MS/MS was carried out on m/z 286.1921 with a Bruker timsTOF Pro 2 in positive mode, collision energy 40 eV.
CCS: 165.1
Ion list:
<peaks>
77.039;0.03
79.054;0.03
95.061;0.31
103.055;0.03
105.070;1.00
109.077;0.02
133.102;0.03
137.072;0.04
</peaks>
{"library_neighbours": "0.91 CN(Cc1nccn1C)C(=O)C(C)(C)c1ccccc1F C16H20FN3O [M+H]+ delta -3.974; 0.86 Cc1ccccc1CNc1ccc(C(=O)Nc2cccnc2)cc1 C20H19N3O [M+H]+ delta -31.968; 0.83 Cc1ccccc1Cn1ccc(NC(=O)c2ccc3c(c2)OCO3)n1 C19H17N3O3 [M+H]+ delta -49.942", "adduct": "[M+H]+", "formula": "C17H23N3O", "fragments": "137.072 C7H9N2O+, 133.102 C10H13+, 105.070 C8H9+, 95.061 C5H7N2+, 79.054 C6H7+", "groups": "amide, benzene ring, pyrazole", "smiles": "Cc1ccccc1CC(C)NC(=O)CCc1cnn(C)c1"}
